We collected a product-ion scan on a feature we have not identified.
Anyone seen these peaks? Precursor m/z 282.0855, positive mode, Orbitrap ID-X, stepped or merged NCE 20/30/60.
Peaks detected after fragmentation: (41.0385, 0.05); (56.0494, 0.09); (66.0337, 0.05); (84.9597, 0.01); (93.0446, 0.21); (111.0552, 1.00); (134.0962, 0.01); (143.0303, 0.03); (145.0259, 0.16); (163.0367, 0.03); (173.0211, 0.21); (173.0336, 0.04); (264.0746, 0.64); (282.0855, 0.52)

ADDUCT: [M+H]+
NEUTRAL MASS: 281.0776
PRECURSOR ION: C13H11F3N3O+
FRAGMENTS: 264.0746 C13H9F3N3+, 173.0211 C8H4F3O+, 145.0259 C7H4F3+, 93.0446 C5H5N2+
NEUTRAL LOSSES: H2O (water) to 264.0746
FORMULA: C13H10F3N3O
RDBE: 9
CLASS: Trifluoromethylbenzenes
GROUPS: amide, aniline nitrogen, benzene ring, pyridine, trifluoromethyl
SMILES: FC(F)(F)c1ccc(C(=O)Nc2ccc(N)cn2)cc1
NAME: TFAP
